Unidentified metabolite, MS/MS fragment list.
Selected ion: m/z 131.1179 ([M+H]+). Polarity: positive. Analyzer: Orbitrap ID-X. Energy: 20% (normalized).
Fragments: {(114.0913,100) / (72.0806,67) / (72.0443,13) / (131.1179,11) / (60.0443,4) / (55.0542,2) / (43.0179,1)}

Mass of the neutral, [M+H]+ basis: 131.1179 - 1.0073 = 130.1106 Da
Only C6H14N2O satisfies the 5 ppm criterion, deviating by +0.1 ppm (RDBE 1).
Annotated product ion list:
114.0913 C6H12NO+, loss of ammonia (H3N)
72.0806 C4H10N+, loss of C2H5NO
72.0443 C3H6NO+, loss of C3H9N
60.0443 C2H6NO+, loss of C4H9N
For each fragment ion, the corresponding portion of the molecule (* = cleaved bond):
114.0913 *CCCCNC(C)=O
72.0806 *CCCCN
72.0443 *CNC(C)=O
60.0443 *NC(C)=O
The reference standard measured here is N-(4-aminobutyl)acetamide, C6H14N2O, C(C)(=O)NCCCCN.
